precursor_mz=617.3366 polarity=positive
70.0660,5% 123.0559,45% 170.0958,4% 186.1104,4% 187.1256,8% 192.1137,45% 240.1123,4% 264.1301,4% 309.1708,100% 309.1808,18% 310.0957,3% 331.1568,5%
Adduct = [2M+H]+
Formula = C18H20N4O
Fragments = 309.1708 C18H21N4O+, 240.1123 C14H14N3O+, 192.1137 C10H14N3O+, 170.0958 C12H12N+, 123.0559 C6H7N2O+, 70.0660 C4H8N+
Diagnostic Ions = 70.0660 = pyrrolinium (proline/pyrrolidine immonium)
Smiles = Cc1[nH]nc(C(=O)N2CCCC2C(C#N)c2ccccc2)c1C
Name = 2-[1-(4,5-dimethyl-1H-pyrazole-3-carbonyl)pyrrolidin-2-yl]-2-phenylacetonitrile
Instrument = Bruker timsTOF Pro 2
Collision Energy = 40 eV
Ccs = 250.0
